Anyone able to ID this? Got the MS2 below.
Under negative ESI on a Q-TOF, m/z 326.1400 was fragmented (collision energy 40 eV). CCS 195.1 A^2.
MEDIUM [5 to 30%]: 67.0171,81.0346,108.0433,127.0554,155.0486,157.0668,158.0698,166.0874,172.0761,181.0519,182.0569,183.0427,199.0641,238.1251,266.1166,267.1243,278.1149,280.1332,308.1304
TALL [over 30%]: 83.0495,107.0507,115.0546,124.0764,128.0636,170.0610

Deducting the [M-H]- adduct from the precursor gives 326.1400 + 1.0073 = 327.1473 Da.
With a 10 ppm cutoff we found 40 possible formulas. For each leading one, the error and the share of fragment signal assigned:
C19H21NO4 +0.7 ppm, 97%
C13H22N5O3P +3.8 ppm, 97%
C17H18FN5O -6.9 ppm, 96%
Tied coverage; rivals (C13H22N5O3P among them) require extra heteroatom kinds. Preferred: C19H21NO4, +0.7 ppm, RDBE 10.
Key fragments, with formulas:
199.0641 C12H9NO2-, loss of C7H11O2
170.0610 C11H8NO-, loss of C8H12O3
128.0636 C10H8-, loss of C9H12NO4
124.0764 C7H10NO-, loss of C12H10O3
115.0546 C9H7-, loss of C10H13NO4
107.0507 C7H7O-, loss of C12H13NO3
83.0495 C5H7O-, loss of C14H13NO3
Putative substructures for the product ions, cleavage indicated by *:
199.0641 *NC(=O)CC1(C(*)=O)Cc2ccccc2C1
170.0610 *NC(=O)CC1(*)Cc2ccccc2C1
128.0636 *CC1(*)Cc2ccccc2C1
124.0764 *NC(C)c1ccc(C)o1
With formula C19H21NO4, the structure that explains the spectrum is Cc1ccc(C(C)NC(=O)CC2(C(=O)O)Cc3ccccc3C2)o1.
